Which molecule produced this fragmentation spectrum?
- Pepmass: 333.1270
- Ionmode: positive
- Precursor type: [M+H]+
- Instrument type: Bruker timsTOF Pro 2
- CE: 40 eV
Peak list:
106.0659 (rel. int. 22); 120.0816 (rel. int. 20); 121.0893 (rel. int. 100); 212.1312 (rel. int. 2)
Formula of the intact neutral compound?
C17H20N2O3S
2D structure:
CC(=O)Nc1cc(S(=O)(=O)Nc2ccc(C)cc2C)ccc1C
Compound:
N-{5-[(2,4-dimethylphenyl)sulfamoyl]-2-methylphenyl}acetamide
